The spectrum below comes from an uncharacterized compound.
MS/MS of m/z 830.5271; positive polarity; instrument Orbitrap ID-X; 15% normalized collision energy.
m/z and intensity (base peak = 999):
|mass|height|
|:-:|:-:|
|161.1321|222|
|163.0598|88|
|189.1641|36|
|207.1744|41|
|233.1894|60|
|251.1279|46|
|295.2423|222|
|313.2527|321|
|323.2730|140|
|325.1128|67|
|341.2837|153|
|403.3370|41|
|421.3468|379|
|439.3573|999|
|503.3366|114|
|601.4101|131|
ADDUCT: [M+NH4]+
FORMULA: C43H72O14
CLASS: Lipids and lipid-like molecules > Steroids and steroid derivatives > Steroidal glycosides
NP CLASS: Terpenoids > Triterpenoids > Cucurbitane triterpenoids
GROUPS: alcohol; methoxy; glycoside; steroid-type tetracycle
NAME: Karaviloside V
SMILES: COC1C=C2C(CCC(OC3OC(CO)C(O)C(O)C3O)C2(C)C)C2(C)CCC3(C)C(C(C)C(O)C(C=C(C)C)OC4OC(CO)C(O)C(O)C4O)CCC3(C)C12
MAIN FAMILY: Cucurbitaceae
